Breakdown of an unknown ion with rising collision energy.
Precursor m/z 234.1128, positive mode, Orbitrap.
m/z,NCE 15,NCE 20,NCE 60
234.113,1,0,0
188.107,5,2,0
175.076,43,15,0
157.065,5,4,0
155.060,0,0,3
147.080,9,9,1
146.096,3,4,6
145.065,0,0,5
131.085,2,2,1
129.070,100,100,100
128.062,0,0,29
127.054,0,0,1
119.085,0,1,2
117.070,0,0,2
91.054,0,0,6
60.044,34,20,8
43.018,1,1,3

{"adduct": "[M+H]+", "fragments": "175.076 C11H11O2+; 129.070 C10H9+; 128.062 C10H8+; 60.044 C2H6NO+", "formula": "C13H15NO3", "smiles": "C1(NC(C)=O)(C(=O)O)CCCc2ccccc21", "name": "1-acetamido-1,2,3,4-tetrahydronaphthalene-1-carboxylic acid"}
